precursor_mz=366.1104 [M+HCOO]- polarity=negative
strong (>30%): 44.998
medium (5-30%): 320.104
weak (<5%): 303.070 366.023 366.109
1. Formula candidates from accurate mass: C13H18F3N3OS (-0.2 ppm), C11H15N9OS (+0.5 ppm), C9H20N7O2PS (-4.6 ppm); 23 CHNOPSFCl formulas within 5 ppm
2. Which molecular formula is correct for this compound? C13H18F3N3OS
3. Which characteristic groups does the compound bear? amide, pyrrolidine, thiazole, trifluoromethyl
4. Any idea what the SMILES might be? N(C(=O)C1CCN(c2nc(C(F)(F)F)cs2)C1)C(C)(C)C
5. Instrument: Orbitrap ID-X
6. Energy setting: 15% (normalized)
